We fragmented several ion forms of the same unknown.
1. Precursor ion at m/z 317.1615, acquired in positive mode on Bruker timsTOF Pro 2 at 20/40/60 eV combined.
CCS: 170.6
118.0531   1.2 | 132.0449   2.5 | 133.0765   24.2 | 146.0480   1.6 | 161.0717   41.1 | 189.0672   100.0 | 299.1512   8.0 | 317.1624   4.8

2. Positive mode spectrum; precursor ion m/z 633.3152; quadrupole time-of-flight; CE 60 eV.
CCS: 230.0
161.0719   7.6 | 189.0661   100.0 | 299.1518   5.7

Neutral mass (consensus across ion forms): 316.1542 from 317.1615 as [M+H]+; 316.1540 from 633.3152 as [2M+H]+
FORMULA: C16H20N4O3
FRAGMENTS: from the [2M+H]+ precursor, 299.1518 C16H19N4O2+; 189.0661 C10H9N2O2+; 161.0719 C9H9N2O+
SMILES: o1c(N(C)C)nc2cc(C(=O)NCCC3CCC(=O)N3)ccc12
NAME: 2-(dimethylamino)-N-[2-(5-oxopyrrolidin-2-yl)ethyl]-1,3-benzoxazole-5-carboxamide
